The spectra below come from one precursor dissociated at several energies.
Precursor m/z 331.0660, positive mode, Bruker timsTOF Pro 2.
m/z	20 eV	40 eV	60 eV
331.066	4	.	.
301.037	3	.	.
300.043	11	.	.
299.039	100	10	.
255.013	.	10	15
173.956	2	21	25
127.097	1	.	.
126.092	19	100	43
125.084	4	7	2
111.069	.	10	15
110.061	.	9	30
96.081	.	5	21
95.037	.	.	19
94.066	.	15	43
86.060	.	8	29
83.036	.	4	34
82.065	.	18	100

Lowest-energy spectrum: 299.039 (C12H16BrN2O2+) on top. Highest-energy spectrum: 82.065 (C5H8N+) on top.
Ionized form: [M+H]+. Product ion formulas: 299.039 C12H16BrN2O2+; 255.013 C10H12BrN2O+; 173.956 C5H5BrNO+; 126.092 C7H12NO+; 111.069 C6H9NO+; 110.061 C6H8NO+; 96.081 C6H10N+; 95.037 C5H5NO+. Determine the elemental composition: C13H19BrN2O3. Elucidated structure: COC(CN1CCC(Oc2cncc(Br)c2)C1)OC.
